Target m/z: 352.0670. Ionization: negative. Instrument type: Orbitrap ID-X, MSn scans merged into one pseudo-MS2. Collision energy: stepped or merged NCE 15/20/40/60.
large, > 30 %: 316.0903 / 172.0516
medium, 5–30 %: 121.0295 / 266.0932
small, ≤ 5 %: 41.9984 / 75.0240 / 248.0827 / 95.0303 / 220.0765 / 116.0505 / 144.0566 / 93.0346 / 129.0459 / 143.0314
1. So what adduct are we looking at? [M+Cl]-
2. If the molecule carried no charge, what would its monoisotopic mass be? 317.0976
3. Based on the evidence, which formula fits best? C16H13F2N3O2
4. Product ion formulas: 316.0903 C16H12F2N3O2-; 266.0932 C15H12N3O2-; 172.0516 C9H6N3O-; 121.0295 C7H5O2-; 41.9984 CNO-
5. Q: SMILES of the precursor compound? Cc1[nH]nc2cc(NC(=O)c3cccc(OC(F)F)c3)ccc12
